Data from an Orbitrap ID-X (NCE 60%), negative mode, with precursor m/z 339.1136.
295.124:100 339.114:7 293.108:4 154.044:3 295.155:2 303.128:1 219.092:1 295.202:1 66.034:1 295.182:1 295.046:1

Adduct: [M-H]-
Neutral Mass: 340.1212
Candidate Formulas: C12H14F2N8O2 (+0.3 ppm), C22H16N2O2 (-0.9 ppm), C7H17F5N8S (-2.4 ppm), C12H25N2O5PS (-3.8 ppm), C16H27Cl2FS (+4.2 ppm); 36 CHNOPSFCl formulas within 5 ppm
Formula: C22H16N2O2
Smiles: O=C(O)c1ccc(-c2nc(-c3ccccc3)c(-c3ccccc3)[nH]2)cc1
